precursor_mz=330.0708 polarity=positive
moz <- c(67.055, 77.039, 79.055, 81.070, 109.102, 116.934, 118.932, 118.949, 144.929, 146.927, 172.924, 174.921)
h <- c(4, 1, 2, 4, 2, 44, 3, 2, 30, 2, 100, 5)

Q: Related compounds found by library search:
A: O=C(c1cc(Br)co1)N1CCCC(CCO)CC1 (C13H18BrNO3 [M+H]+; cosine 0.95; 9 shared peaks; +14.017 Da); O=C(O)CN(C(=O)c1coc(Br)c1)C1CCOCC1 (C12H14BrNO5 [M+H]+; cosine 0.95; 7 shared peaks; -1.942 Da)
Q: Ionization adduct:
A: [M+H]+
Q: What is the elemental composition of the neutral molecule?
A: C14H20BrNO3
Q: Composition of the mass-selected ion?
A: C14H21BrNO3+
Q: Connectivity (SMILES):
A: COCCC1(CNC(=O)c2coc(Br)c2)CCCC1
Q: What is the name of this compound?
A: 5-bromo-N-{[1-(2-methoxyethyl)cyclopentyl]methyl}furan-3-carboxamide
Q: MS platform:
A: Bruker timsTOF Pro 2
Q: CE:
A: 60 eV
Q: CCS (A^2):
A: 169.1
